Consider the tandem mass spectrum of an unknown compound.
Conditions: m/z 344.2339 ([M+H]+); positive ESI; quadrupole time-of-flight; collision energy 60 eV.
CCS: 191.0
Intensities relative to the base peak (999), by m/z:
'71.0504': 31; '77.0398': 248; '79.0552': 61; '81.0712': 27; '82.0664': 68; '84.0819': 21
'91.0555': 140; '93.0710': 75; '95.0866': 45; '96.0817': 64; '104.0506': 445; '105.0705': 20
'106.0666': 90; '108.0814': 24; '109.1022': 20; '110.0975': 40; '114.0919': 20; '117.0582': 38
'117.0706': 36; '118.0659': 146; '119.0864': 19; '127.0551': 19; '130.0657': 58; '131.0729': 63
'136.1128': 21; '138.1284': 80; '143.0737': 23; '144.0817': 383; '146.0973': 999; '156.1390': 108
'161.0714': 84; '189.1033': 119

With [M+H]+ as the ion type, we get M = 344.2339 - 1.0073 = 343.2266.
Considering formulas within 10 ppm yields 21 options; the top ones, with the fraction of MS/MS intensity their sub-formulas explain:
C20H29N3O2 +1.9 ppm, 92%
C16H25N9 +9.7 ppm, 86%
C25H29N -9.8 ppm, 83%
m/z 189.1033 fits C20H29N3O2 (as C11H13N2O+) and rules out C16H25N9.
C20H29N3O2 is favoured by the fragmentation data (+1.9 ppm; RDBE 8).
Subformula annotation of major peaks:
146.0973 C10H12N+, loss of C10H18N2O2
144.0817 C10H10N+, loss of C10H20N2O2
118.0659 C8H8N+, loss of C12H22N2O2
104.0506 C7H6N+, loss of C13H24N2O2
77.0398 C6H5+, loss of C14H25N3O2; phenyl
Assign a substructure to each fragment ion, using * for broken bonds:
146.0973 *C1CCN(c2ccccc2)C1
144.0817 *C1CCN(c2ccccc2)C1
77.0398 *c1ccccc1
Pretty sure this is 4-(oxolan-2-yl)-N-(1-phenylpyrrolidin-3-yl)piperidine-1-carboxamide, C20H29N3O2, SMILES O=C(NC1CCN(c2ccccc2)C1)N1CCC(C2CCCO2)CC1.
Stereo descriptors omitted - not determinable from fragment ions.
